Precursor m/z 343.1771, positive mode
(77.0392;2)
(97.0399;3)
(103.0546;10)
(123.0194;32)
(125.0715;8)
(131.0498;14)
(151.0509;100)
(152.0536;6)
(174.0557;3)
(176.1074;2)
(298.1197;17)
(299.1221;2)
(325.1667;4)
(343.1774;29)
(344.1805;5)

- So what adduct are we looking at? [M+H]+
- Which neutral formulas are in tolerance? C18H22N4O3 (+1.8 ppm), C15H29ClF2N2S (-2.9 ppm), C12H23N8O2P (+4.9 ppm), C18H22F4N2 (-6.1 ppm); 48 CHNOPSFCl formulas within 10 ppm
- Chemical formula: C18H22N4O3
- Top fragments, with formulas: 298.1197 C16H16N3O3+, 151.0509 C7H7N2O2+, 131.0498 C9H7O+, 123.0194 C5H3N2O2+, 103.0546 C8H7+
- Which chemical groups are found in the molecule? amide; benzene ring; pyrazole
- Suggested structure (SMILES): CN(C)C(=O)c1cccc(CCNC(=O)c2cnn3c2OCCC3)c1
- Annotated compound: N-{2-[3-(dimethylcarbamoyl)phenyl]ethyl}-5H,6H,7H-pyrazolo[3,2-b][1,3]oxazine-3-carboxamide
- Instrument: Bruker timsTOF Pro 2
- Which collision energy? stepped 20/40/60 eV
- Collision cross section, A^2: 177.8
